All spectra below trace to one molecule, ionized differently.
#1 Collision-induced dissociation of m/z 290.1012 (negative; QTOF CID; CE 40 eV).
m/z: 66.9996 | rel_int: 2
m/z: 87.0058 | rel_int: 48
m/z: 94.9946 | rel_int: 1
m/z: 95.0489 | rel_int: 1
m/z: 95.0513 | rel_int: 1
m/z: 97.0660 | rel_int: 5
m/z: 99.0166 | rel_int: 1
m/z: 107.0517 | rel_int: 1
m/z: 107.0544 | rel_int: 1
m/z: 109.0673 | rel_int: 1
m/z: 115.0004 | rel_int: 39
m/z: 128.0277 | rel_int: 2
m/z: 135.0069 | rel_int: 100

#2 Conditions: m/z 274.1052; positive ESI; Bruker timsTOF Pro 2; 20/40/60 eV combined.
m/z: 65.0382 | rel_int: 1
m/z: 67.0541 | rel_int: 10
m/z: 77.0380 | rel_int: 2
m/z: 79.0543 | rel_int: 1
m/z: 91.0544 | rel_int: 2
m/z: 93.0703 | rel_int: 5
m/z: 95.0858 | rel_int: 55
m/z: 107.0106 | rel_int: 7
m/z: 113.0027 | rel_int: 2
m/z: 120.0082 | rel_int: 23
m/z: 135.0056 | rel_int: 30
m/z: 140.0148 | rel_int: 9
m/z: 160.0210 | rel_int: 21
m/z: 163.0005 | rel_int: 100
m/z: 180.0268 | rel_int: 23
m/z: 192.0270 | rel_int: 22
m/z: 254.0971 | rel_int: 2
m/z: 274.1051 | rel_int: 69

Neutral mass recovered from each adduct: 291.1085 from 290.1012 as [M-H]-; 291.1085 from 274.1052 as [M+H-H2O]+.
{"formula": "C13H16F3NO3", "fragments": "from the [M-H]- precursor, 135.0069 C5H2F3O-; 115.0004 C5HF2O-; 97.0660 C6H9O-", "smiles": "O=C(NCC1CCCCC1O)c1ccoc1C(F)(F)F", "name": "N-{[(1R,2S)-2-hydroxycyclohexyl]methyl}-2-(trifluoromethyl)furan-3-carboxamide"}
